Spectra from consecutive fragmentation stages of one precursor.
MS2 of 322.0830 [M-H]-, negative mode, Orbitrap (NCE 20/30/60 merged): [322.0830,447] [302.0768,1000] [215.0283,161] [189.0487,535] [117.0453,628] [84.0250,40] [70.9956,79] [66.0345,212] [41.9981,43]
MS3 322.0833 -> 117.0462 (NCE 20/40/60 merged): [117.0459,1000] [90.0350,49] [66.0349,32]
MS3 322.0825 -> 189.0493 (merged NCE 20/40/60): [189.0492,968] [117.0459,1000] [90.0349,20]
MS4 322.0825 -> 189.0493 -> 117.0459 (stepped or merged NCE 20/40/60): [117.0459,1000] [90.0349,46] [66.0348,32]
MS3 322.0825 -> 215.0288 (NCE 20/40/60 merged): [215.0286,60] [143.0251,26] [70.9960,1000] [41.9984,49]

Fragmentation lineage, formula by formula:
C15H14F2N3OS- -(C8H9F2NOS)-> C7H5N2-
C15H14F2N3OS- -(C5H5F2NO)-> C10H9N2S- -(C3H4S)-> C7H5N2-
C15H14F2N3OS- -(C4H7F2N)-> C11H7N2OS-
- Which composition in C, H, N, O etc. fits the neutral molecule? C15H15F2N3OS
- Connectivity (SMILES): C(=O)(Nc1ccc(-c2nc(C)cs2)cc1)N1CCC(F)(F)C1
